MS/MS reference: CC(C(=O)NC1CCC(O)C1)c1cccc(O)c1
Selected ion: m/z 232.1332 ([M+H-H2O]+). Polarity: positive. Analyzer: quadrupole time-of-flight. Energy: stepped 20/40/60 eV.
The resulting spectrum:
big peaks (> 30 %) at m/z 121.0652; 232.1338.
mid-size peaks (5–30 %) at m/z 67.0545; 77.0389; 84.0811; 91.0542; 93.0702; 103.0543; 166.0864.
small peaks (≤ 5 %) at m/z 134.0963.
